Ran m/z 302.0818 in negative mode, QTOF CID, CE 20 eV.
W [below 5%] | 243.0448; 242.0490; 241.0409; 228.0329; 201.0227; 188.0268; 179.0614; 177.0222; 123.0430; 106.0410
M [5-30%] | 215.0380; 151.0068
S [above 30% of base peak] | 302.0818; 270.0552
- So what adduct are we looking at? [M-H]-
- What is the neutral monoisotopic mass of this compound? 303.0887
- Formulas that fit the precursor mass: C11H23ClFNOS2 (-0.9 ppm), C14H14ClN5O (+1.3 ppm), C13H19Cl2N3O (-4.8 ppm), C10H22ClNO5S (-5.4 ppm), C9H14ClF4N5 (+5.6 ppm); 53 CHNOPSFCl formulas within 10 ppm
- Write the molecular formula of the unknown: C14H14ClN5O
- Formula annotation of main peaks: 270.0552 C13H9ClN5-; 215.0380 C12H8ClN2-; 151.0068 C7H4ClN2-
- Give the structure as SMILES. COC1CN(c2cc(Cl)ccc2C#N)CC1c1c[nH]nn1
